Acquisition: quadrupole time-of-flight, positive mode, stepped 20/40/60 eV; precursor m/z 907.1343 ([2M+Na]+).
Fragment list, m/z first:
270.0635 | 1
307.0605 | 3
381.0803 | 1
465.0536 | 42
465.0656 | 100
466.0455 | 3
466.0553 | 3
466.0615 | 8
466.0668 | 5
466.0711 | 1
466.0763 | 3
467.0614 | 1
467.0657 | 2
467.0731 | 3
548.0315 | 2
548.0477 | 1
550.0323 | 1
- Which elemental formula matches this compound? C18H14F4N4O3S
